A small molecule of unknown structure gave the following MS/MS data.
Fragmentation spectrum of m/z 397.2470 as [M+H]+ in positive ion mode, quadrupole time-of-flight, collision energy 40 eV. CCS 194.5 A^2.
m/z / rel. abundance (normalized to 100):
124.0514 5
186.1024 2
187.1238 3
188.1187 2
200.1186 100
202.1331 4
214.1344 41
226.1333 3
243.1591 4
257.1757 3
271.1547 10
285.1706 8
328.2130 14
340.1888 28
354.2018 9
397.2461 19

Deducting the [M+H]+ adduct from the precursor gives 397.2470 - 1.0073 = 396.2397 Da.
Only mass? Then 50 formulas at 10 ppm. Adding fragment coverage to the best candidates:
C18H33N6O2P -1.4 ppm, 79%
C22H31F3N2O +2.2 ppm, 87%
C20H28N8O +2.8 ppm, 94%
A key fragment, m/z 124.0514, matches C5H6N3O+ derived from C20H28N8O and has no counterpart in C22H31F3N2O.
Best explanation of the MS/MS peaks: C20H28N8O (+2.8 ppm, RDBE 11).
Fragment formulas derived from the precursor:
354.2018 C18H24N7O+, loss of C2H5N
340.1888 C17H22N7O+, loss of C3H7N
328.2130 C18H26N5O+, loss of C2H3N3
285.1706 C16H21N4O+, loss of C4H8N4
271.1547 C15H19N4O+, loss of C5H10N4
214.1344 C13H16N3+, loss of C7H13N5O
200.1186 C12H14N3+, loss of C8H15N5O
Our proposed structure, CN1CC(c2ccnc(N3CCCC3)n2)C2(C1)CN(C(=O)CCn1cncn1)C2, matches the formula C20H28N8O.
